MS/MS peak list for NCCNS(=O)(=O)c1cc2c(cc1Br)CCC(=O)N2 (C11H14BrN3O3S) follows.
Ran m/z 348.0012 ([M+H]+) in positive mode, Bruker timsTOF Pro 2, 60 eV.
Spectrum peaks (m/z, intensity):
74.0149 ... 82
76.0301 ... 93
89.0402 ... 95
90.0465 ... 251
103.0392 ... 80
104.0577 ... 67
106.0648 ... 91
116.0510 ... 128
117.0576 ... 999
136.0237 ... 74
146.0617 ... 165
160.0629 ... 77
181.9600 ... 330
195.9619 ... 130
195.9750 ... 511
223.9725 ... 216
CCS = 177.1
